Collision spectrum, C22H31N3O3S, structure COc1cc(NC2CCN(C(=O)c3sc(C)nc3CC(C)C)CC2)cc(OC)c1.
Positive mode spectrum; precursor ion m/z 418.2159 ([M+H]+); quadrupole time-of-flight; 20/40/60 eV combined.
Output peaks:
strong (>30%): 164.0532 [C9H10NS+] 182.0641 [C9H12NOS+] 418.2167 [C22H32N3O3S+]
medium (5-30%): 79.0545 [C6H7+] 123.0267 [C7H7S+] 140.0171 [C6H6NOS+] 140.0534 [C7H10NS+] 141.0412 154.0865 [C8H12NO2+] 166.0867 [C9H12NO2+] 184.0610 265.1376 [C14H21N2OS+]
Ion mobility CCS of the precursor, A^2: 202.2
